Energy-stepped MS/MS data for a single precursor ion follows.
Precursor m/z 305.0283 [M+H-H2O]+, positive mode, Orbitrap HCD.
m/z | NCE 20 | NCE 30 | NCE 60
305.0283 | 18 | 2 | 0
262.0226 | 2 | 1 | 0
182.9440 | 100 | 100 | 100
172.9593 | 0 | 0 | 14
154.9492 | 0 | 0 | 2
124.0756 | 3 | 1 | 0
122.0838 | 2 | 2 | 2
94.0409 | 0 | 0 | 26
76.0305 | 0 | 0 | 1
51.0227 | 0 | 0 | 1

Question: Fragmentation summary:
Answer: 182.9440 C7H4BrO+, 94.0409 C6H6O+
Question: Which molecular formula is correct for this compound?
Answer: C14H15BrN2O2
Question: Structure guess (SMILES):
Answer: Cn1cccc1C(O)CNC(=O)c1ccccc1Br
